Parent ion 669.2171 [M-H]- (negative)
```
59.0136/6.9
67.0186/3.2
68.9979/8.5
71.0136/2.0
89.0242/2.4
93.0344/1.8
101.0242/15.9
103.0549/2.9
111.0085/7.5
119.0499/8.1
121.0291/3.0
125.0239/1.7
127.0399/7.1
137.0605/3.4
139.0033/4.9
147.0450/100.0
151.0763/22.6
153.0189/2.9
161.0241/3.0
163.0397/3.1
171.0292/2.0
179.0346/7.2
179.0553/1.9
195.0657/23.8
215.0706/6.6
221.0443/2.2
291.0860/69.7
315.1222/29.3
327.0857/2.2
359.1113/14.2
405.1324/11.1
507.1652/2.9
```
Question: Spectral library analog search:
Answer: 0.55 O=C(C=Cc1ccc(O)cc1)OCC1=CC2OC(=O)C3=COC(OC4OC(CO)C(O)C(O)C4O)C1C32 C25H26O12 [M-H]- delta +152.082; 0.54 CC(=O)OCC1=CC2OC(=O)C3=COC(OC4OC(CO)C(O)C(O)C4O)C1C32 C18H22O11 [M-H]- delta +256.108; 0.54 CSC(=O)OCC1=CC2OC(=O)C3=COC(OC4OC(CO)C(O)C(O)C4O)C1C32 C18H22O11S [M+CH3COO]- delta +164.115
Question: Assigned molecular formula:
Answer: C34H38O14
Question: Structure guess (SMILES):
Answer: COC(=O)C1=COC(OC2OC(CO)C(O)C(O)C2O)C(=CCOC(=O)C=Cc2ccccc2)C1CC(=O)OCCc1ccc(O)cc1
Question: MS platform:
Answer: Orbitrap ID-X
Question: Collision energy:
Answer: merged NCE 20/30/60
